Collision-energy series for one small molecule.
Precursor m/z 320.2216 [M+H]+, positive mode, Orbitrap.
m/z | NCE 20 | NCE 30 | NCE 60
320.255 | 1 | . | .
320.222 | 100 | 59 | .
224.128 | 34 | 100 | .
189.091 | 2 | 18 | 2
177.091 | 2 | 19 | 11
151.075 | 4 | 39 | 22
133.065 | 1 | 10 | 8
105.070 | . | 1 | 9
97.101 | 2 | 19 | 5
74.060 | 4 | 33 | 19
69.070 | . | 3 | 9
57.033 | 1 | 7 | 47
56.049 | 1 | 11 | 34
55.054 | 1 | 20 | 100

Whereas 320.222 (C19H30NO3+) is the most intense fragment under gentle conditions, 55.054 (C4H7+) prevails under harsh ones.
1. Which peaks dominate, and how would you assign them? 224.128 C12H18NO3+; 189.091 C12H13O2+; 177.091 C11H13O2+; 151.075 C9H11O2+; 133.065 C9H9O+; 97.101 C7H13+; 74.060 C3H8NO+; 57.033 C3H5O+
2. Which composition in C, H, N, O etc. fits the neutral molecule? C19H29NO3
3. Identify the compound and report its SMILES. C1CCCCC(NCC(O)COc2ccc(C(=O)CC)cc2)C1
